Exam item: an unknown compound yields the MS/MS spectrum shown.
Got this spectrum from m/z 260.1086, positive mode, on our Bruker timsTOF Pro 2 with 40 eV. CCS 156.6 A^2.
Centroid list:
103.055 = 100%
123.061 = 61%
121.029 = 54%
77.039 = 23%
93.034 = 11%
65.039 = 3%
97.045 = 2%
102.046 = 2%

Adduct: [M+H]+
Neutral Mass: 259.1009
Precursor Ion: C15H15FNO2+
Fragments: 123.061 C8H8F+, 121.029 C7H5O2+, 103.055 C8H7+, 93.034 C6H5O+, 77.039 C6H5+
Diagnostic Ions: 77.039 = phenyl
Formula: C15H14FNO2
Rdbe: 9
Groups: amide, phenol, benzene ring, aryl fluoride
Smiles: O=C(NCCc1ccc(F)cc1)c1ccccc1O
